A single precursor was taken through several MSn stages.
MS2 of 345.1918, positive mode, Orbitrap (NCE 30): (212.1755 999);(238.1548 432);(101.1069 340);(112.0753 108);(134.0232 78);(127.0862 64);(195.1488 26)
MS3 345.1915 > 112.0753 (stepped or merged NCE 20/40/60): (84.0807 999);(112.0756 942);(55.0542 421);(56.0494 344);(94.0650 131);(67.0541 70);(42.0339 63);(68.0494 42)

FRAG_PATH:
C18H25N4O3+ -(C12H15N3O2)-> C6H10NO+
{"adduct": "[M+H]+", "formula": "C18H24N4O3", "smiles": "CN1CCN(C(=O)C2CCN(C(=O)c3cc4occc4[nH]3)CC2)CC1"}
